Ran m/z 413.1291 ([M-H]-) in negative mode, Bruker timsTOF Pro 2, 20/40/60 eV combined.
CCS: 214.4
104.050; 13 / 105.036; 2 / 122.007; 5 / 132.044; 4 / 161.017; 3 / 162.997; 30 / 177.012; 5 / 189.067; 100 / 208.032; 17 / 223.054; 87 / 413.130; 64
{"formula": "C20H22N4O4S", "precursor_ion": "C20H21N4O4S-", "smiles": "CNC(=O)C(NC(=O)c1sc2nc(COC)nc(OC)c2c1C)c1ccccc1"}
